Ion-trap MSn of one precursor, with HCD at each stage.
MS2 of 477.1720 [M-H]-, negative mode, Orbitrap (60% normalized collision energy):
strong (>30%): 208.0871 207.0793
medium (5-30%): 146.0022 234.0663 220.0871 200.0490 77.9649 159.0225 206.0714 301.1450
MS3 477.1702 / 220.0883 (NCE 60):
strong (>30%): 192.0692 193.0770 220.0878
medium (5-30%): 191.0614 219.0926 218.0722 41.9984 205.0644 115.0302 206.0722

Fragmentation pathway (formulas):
C24H25N6O3S-, minus C10H15N3O3S gives C14H10N3-
Formula: C24H26N6O3S
Smiles: CCn1cnc(S(=O)(=O)N2CCCC(C(=O)Nc3ccc(-c4nc5ccccc5[nH]4)cc3)C2)c1
Name: N-[4-(1H-1,3-BENZODIAZOL-2-YL)PHENYL]-1-[(1-ETHYL-1H-IMIDAZOL-4-YL)SULFONYL]PIPERIDINE-3-CARBOXAMIDE
